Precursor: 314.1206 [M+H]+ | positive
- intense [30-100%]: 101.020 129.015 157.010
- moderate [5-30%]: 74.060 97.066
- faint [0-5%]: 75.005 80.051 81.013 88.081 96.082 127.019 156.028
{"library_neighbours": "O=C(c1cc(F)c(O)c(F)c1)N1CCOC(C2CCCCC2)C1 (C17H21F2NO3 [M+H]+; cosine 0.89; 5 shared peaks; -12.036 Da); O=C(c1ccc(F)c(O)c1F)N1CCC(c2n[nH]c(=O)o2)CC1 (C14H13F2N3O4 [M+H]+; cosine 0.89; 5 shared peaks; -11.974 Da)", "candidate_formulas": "C10H23N3O4S2 (+1.0 ppm), C10H21ClFN5OS (-2.0 ppm), C15H17F2NO4 (+2.4 ppm); 41 CHNOPSFCl formulas within 10 ppm", "formula": "C15H17F2NO4", "groups": "amide, phenol, benzene ring, morpholine, aryl fluoride", "name": "2,3-difluoro-4-{1-methyl-2,6-dioxa-9-azaspiro[4.5]decane-9-carbonyl}phenol", "smiles": "c1(C(=O)N2CCOC3(CCOC3C)C2)ccc(O)c(F)c1F", "instrument": "Bruker timsTOF Pro 2", "collision_energy": "60 eV", "ccs": "167.3"}
